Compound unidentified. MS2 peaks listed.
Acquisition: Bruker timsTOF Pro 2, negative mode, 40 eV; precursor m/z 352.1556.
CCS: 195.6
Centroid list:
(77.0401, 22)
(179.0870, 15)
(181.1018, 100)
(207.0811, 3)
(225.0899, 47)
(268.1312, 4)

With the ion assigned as [M-H]-, the free molecule has mass 352.1556 + 1.0073 = 353.1629.
With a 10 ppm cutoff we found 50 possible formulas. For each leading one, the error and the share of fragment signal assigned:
C12H25FN5O4P +0.2 ppm, 100%
C21H23NO4 +0.5 ppm, 100%
C12H28N5O3PS -6.1 ppm, 100%
C19H20FN5O -6.5 ppm, 100%
C11H22ClF2N9 -7.4 ppm, 100%
Rather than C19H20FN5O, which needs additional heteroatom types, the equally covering C21H23NO4 is selected (+0.5 ppm, RDBE 11).
Fragment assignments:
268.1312 C17H18NO2-, loss of C4H4O2
207.0811 C15H11O-, loss of C6H11NO3
181.1018 C14H13-, loss of C7H9NO4
179.0870 C14H11-, loss of C7H11NO4
77.0401 C6H5-, loss of C15H17NO4
Substructure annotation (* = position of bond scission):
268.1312 *OCCN(*)C(=O)c1ccccc1CCc1ccccc1
207.0811 *C(=O)c1ccccc1CCc1ccccc1
181.1018 *c1ccccc1CCc1ccccc1
179.0870 *c1ccccc1CCc1ccccc1
The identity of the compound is O=C(O)CC1CN(C(=O)c2ccccc2CCc2ccccc2)CCO1, formula C21H23NO4.
